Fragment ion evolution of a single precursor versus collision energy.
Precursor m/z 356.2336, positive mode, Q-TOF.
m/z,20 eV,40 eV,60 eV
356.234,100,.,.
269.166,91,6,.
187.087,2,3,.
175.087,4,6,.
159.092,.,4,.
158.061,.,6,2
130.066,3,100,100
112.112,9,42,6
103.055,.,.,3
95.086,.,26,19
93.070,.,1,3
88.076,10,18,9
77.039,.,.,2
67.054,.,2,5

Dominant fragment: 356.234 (C21H30N3O2+) at low energy, 130.066 (C9H8N+) at high energy.
Adduct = [M+H]+
Formula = C21H29N3O2
Name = 2-(1H-indol-3-yl)-N-{[1-(morpholin-4-yl)cyclohexyl]methyl}acetamide
Smiles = O1CCN(C2(CNC(=O)Cc3c[nH]c4ccccc34)CCCCC2)CC1
